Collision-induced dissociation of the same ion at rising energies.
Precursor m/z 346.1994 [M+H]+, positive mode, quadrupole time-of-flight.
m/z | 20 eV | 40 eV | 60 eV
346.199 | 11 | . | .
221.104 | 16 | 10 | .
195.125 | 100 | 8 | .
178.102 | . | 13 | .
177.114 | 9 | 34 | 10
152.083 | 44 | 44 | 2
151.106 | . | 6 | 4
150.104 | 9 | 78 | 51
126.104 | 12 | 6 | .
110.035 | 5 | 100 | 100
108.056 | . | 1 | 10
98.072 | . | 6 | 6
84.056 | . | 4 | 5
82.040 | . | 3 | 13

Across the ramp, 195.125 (C9H15N4O+) is the base peak at the low end and 110.035 (C4H4N3O+) at the high end.
Fragments	221.104 C10H13N4O2+, 195.125 C9H15N4O+, 177.114 C9H13N4+, 152.083 C7H10N3O+, 150.104 C8H12N3+, 126.104 C6H12N3+, 110.035 C4H4N3O+, 108.056 C5H6N3+
Formula	C16H23N7O2
Smiles	CC(C)n1ccc(NC(=O)NC2CCCN(c3ccn(C)n3)C2=O)n1
